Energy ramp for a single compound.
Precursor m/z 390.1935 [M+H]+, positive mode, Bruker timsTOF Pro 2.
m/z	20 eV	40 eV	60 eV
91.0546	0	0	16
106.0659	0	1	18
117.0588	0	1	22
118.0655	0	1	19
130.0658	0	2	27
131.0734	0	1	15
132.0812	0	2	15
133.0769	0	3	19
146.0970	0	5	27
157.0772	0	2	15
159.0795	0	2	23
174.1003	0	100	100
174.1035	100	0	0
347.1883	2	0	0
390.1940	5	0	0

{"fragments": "174.1035 C10H12N3+, 159.0795 C11H11O+, 157.0772 C10H9N2+, 146.0970 C10H12N+, 133.0769 C8H9N2+, 132.0812 C9H10N+, 131.0734 C9H9N+, 130.0658 C9H8N+", "formula": "C22H23N5O2", "smiles": "Cn1cc(-c2ccccc2)c(NC(=O)NCc2cccc(N3CCCC3=O)c2)n1"}
